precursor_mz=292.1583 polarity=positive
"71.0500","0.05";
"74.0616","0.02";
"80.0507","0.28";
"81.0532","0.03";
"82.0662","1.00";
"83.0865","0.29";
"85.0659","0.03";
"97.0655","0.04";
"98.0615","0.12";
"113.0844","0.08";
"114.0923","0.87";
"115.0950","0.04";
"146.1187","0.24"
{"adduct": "[M+H]+", "candidate_formulas": "C13H25NO4S (+2.0 ppm), C8H20F3N5O3 (-2.7 ppm), C13H22FNO5 (+9.7 ppm); 16 CHNOPSFCl formulas within 10 ppm", "formula": "C13H25NO4S", "smiles": "COCC1CC(OC)CN1S(=O)(=O)CC1CCCC1", "name": "(2S,4R)-1-cyclopentylmethanesulfonyl-4-methoxy-2-(methoxymethyl)pyrrolidine", "instrument": "Bruker timsTOF Pro 2", "collision_energy": "40 eV", "ccs": "163.2"}
